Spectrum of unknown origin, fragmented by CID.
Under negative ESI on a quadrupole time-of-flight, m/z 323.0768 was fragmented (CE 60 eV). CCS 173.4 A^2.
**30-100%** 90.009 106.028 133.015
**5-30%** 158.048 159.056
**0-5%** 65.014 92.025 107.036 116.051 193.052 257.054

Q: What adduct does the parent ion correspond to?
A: [M-H]-
Q: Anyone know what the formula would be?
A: C14H11F3N4O2
Q: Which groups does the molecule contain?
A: aniline nitrogen, nitrile, benzene ring, pyrazole, trifluoromethyl
Q: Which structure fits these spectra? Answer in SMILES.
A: N#Cc1cnn(C(=O)c2ccc(COCC(F)(F)F)cc2)c1N
